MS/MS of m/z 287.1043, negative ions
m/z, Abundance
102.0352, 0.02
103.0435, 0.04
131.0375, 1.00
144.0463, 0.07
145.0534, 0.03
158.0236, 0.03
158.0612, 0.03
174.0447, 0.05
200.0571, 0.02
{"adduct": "[M-H]-", "neutral_mass": "288.1110", "formula": "C15H16N2O4", "precursor_ion": "C15H15N2O4-", "fragments": "174.0447 C9H6N2O2-; 158.0612 C10H8NO-; 145.0534 C9H7NO-; 144.0463 C9H6NO-; 131.0375 C8H5NO-; 103.0435 C7H5N-", "groups": "carboxylic acid; amide; methoxy; benzene ring; indole", "smiles": "COc1ccc2[nH]c(C(=O)NC3CC(C(=O)O)C3)cc2c1", "name": "(1s,3s)-3-(5-methoxy-1H-indole-2-amido)cyclobutane-1-carboxylic acid", "instrument": "Bruker timsTOF Pro 2", "collision_energy": "60 eV", "ccs": "177.1"}
